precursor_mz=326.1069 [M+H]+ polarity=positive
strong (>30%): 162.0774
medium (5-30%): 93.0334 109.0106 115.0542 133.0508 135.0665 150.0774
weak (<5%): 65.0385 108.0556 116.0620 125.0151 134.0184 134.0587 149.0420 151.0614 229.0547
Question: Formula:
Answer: C16H15N5OS
Question: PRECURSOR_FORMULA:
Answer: C16H16N5OS+
Question: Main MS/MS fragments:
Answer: 162.0774 C7H8N5+, 150.0774 C6H8N5+, 135.0665 C6H7N4+, 133.0508 C6H5N4+, 109.0106 C6H5S+
Question: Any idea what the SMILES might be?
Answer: Cn1cnc2c(NCC(c3ccsc3)c3ccco3)ncnc21
Question: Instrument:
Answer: Orbitrap ID-X
Question: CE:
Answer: 60% (normalized)
